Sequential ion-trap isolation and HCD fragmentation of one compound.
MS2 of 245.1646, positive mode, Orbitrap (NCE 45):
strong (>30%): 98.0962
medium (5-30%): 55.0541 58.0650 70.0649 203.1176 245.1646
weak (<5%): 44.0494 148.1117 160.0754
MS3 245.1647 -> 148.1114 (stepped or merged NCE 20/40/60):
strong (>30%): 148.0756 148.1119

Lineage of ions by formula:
C15H21N2O+ -(C5H7NO)-> C10H14N+
ADDUCT	[M+H]+
FORMULA	C15H20N2O
CLASS	Alkaloids and derivatives / Lupin alkaloids
SMILES	C=CCCN1CC2CC(C1)c1cccc(=O)n1C2
NAME	Rhombifoline
REPORTED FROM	Sophora microphylla, Sophora franchetiana, Sophora chrysophylla, among others
